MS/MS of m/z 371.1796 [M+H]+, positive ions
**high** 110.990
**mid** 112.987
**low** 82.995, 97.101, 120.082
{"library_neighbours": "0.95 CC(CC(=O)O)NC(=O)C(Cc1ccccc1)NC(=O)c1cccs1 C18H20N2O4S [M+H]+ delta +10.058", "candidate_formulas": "C21H26N2O2S (+2.2 ppm), C26H23FO (-2.6 ppm), C19H25F3N2S (+8.8 ppm), C18H27ClF4O (+9.9 ppm); 76 CHNOPSFCl formulas within 10 ppm", "formula": "C21H26N2O2S", "rdbe": "10", "smiles": "O=C(NC(Cc1ccccc1)C(=O)NCC1CCCCC1)c1cccs1", "instrument": "Bruker timsTOF Pro 2", "collision_energy": "60 eV", "ccs": "192.9"}
